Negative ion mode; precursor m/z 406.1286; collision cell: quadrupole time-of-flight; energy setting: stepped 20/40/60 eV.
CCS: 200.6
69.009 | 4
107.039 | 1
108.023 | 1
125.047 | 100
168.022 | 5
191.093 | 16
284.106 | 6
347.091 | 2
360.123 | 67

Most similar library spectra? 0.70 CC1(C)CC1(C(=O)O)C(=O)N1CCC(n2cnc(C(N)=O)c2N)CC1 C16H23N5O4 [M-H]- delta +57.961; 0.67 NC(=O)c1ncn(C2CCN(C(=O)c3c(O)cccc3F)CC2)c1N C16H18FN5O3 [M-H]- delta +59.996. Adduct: [M+HCOO]-. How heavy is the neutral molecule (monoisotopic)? 361.1306. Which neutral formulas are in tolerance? C16H20N5O3P (+0.1 ppm), C17H20ClN5O2 (-0.4 ppm), C10H22F2N5O5P (-6.3 ppm); 81 CHNOPSFCl formulas within 10 ppm. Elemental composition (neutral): C17H20ClN5O2. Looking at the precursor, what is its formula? C18H21ClN5O4-. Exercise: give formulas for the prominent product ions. 360.123 C17H19ClN5O2-; 191.093 C9H11N4O-; 125.047 C4H5N4O-. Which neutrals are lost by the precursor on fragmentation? CH2O2 (formic acid from the adduct) to 360.123. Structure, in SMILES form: Cc1ccc(C(=O)N2CCC(n3cnc(C(N)=O)c3N)CC2)c(Cl)c1.
